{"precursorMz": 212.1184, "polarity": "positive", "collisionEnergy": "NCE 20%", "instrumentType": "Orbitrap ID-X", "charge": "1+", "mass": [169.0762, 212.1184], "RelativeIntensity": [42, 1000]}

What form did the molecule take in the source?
[M+H]+
Candidate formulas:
C13H13N3 (+0.8 ppm), C5H17N5O2S (+3.9 ppm), C10H14FN3O (-4.6 ppm)
MolecularFormula:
C13H13N3
Proposed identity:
Varenicline
Top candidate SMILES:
c1cnc2cc3c(cc2n1)C1CNCC3C1
